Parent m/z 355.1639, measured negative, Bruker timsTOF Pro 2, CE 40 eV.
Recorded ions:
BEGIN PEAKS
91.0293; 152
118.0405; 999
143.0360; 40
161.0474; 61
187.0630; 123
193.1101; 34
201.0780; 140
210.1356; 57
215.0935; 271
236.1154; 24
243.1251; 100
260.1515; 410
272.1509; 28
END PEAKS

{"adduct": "[M-H]-", "precursor_ion": "C16H19N8O2-", "formula": "C16H20N8O2", "groups": "amide; imidazole", "smiles": "CC(C)C(CCNC(=O)c1c[nH]nn1)NC(=O)c1cnc2cccnn12"}
